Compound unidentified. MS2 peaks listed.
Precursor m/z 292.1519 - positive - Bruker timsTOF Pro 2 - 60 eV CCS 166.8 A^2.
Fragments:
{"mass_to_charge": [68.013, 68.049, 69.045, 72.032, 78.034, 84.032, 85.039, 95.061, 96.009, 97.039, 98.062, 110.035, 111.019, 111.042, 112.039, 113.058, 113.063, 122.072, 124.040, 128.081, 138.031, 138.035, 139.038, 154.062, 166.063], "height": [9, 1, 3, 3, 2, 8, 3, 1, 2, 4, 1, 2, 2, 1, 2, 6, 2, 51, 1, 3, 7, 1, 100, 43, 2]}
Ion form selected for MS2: [M+H]+
Mass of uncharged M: 291.1444
Annotated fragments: 154.062 C6H8N3O2+, 138.031 C5H4N3O2+, 128.081 C5H10N3O+, 122.072 C6H8N3+, 97.039 C4H5N2O+, 68.013 C3H2NO+
Write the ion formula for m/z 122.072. C6H8N3+
Which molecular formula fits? C12H17N7O2
Sum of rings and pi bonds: 8
Functional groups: methoxy; urea; pyrazole
Give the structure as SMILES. COc1cc(NC(=O)NC2CCCn3ncnc32)n(C)n1
